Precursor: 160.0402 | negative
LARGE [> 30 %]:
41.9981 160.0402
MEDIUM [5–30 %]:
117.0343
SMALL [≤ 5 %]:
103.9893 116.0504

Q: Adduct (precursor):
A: [M-H]-
Q: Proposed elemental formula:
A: C9H7NO2
Q: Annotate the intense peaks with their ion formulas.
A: 41.9981 CNO-
Q: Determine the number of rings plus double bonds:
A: 7
Q: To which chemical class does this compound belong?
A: Organoheterocyclic compounds / Isoquinolines and derivatives
Q: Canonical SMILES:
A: O=c1[nH]ccc2c(O)cccc12
Q: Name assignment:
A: 1,5-isoquinolinediol
Q: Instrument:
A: Orbitrap ID-X
Q: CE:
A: NCE 30
